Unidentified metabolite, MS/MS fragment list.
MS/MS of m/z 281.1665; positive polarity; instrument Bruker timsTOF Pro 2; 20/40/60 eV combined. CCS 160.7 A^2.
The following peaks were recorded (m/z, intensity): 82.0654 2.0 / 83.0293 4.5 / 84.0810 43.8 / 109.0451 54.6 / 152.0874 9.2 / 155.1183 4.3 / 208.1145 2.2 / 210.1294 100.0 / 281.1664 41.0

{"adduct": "[M+H]+", "formula": "C15H21FN2O2", "smiles": "CC(N)C(=O)N1CCC(OCc2ccccc2F)CC1"}
